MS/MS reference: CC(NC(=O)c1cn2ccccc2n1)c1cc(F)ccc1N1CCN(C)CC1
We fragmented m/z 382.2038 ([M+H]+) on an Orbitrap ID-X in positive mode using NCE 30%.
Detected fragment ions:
#1 70.0650	25
#2 163.0503	8
#3 178.1029	19
#4 188.0821	28
#5 206.1216	4
#6 221.1452	100
